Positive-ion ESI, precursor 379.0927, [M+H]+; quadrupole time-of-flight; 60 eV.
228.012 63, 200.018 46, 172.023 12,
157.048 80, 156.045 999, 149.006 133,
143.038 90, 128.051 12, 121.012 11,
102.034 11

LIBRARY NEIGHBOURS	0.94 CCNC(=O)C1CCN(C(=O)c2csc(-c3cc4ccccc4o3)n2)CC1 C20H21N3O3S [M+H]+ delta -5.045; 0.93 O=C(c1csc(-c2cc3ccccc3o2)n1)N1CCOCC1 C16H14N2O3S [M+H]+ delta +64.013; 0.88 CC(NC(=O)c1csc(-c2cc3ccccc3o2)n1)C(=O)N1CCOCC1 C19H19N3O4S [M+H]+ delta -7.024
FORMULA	C18H16F2N2O3S
SMILES	O=C(c1csc(-c2cc3ccccc3o2)n1)N1CCC(F)(F)C(CO)C1
